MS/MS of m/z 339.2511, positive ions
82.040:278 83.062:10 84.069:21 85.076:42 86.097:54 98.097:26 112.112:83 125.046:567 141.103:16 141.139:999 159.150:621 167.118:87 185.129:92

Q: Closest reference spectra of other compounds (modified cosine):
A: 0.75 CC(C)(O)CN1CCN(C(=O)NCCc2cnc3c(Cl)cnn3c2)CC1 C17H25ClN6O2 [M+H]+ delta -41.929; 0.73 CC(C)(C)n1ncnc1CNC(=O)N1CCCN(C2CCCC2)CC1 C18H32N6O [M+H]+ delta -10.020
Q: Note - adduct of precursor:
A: [M+H]+
Q: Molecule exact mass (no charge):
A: 338.2430
Q: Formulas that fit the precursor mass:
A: C16H30N6O2 (+2.4 ppm), C14H35N4O3P (-2.5 ppm), C11H31ClN10 (+4.9 ppm); 17 CHNOPSFCl formulas within 10 ppm
Q: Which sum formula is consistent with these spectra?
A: C16H30N6O2
Q: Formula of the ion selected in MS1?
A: C16H31N6O2+
Q: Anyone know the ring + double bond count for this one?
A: 5
Q: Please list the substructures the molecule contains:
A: alcohol; tertiary amine; urea; piperazine
Q: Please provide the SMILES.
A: CC(C)(O)CN1CCN(C(=O)NCc2ncnn2C(C)(C)C)CC1
Q: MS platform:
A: Bruker timsTOF Pro 2
Q: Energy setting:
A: 40 eV
Q: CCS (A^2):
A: 188.7
